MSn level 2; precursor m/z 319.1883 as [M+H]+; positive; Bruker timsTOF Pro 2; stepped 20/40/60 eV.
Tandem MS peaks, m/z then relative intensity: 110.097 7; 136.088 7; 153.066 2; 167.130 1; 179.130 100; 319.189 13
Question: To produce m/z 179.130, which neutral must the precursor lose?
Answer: C6H8N2O2
Question: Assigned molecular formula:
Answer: C15H22N6O2
Question: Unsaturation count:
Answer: 8
Question: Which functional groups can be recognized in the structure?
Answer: amide; tertiary amine; piperidine
Question: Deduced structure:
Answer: n1oc(C)cc1NC(=O)CCN1CCCC(Cn2cncn2)C1
